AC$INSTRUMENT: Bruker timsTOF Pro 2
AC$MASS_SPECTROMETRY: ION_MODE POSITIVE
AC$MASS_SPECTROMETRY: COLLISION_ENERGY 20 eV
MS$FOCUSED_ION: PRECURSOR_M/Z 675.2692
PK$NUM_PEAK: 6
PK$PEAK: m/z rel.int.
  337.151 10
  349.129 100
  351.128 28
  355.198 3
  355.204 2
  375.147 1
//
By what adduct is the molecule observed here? [2M+Na]+
What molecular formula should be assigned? C16H23ClN2O3
What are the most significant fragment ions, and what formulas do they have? 349.129 C16H23ClN2NaO3+
